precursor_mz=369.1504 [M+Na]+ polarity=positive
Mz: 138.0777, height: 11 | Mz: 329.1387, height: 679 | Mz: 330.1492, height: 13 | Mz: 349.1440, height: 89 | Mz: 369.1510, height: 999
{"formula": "C18H20F2N4O", "neutral_losses": "FH (hydrogen fluoride) to 349.1440", "smiles": "Cc1ccccc1-n1ncc(NC(=O)NC23CCCC2C3)c1C(F)F", "instrument": "Bruker timsTOF Pro 2", "collision_energy": "stepped 20/40/60 eV", "ccs": "191.8"}
